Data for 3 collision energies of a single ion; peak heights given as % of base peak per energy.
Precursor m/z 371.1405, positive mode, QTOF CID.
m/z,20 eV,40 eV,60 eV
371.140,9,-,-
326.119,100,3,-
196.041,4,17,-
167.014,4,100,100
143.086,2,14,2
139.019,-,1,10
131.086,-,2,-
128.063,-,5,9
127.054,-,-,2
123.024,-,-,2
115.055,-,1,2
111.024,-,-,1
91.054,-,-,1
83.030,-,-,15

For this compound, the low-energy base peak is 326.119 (C19H17FNO3+) and the high-energy base peak is 167.014 (C8H4FO3+).
Adduct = [M+H]+
Fragments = 326.119 C19H17FNO3+; 196.041 C9H7FNO3+; 167.014 C8H4FO3+; 143.086 C11H11+; 139.019 C7H4FO2+
Formula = C20H19FN2O4
Smiles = NC(=O)C1(c2ccccc2)CCN(C(=O)c2ccc(C(=O)O)cc2F)CC1
